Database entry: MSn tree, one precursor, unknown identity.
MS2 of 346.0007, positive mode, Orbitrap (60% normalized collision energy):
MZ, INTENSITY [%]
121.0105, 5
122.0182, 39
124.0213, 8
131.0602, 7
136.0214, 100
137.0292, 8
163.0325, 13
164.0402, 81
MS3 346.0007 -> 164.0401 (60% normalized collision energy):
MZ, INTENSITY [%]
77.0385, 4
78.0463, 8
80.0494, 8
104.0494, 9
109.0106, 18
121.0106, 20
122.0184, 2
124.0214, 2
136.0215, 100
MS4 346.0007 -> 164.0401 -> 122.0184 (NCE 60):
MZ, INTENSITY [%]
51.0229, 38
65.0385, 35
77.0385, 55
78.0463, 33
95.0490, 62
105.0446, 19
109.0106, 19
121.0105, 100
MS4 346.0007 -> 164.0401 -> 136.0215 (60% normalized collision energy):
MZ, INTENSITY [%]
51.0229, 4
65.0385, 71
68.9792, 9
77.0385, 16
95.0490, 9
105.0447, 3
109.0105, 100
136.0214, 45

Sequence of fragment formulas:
C15H13BrN3S+ -(C7H5BrN)-> C8H8N2S+ -(CH2N2)-> C7H6S+
C15H13BrN3S+ -(C7H5BrN)-> C8H8N2S+ -(CH2N)-> C7H6NS+
1. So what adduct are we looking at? [M+H]+
2. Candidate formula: C15H12BrN3S
3. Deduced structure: Cn1c(=NN=Cc2ccc(Br)cc2)sc2ccccc21
